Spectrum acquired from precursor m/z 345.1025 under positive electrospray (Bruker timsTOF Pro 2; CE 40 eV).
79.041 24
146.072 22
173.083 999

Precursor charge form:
[M+H]+
State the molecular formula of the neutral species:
C16H16N4O3S
Precursor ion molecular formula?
C16H17N4O3S+
Key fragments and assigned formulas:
173.083 C9H9N4+
Putative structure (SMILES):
c1cc(-c2cc(NS(=O)(=O)c3ccccc3OC)n(C)n2)ccn1
Compound:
2-methoxy-N-[1-methyl-3-(pyridin-4-yl)-1H-pyrazol-5-yl]benzene-1-sulfonamide
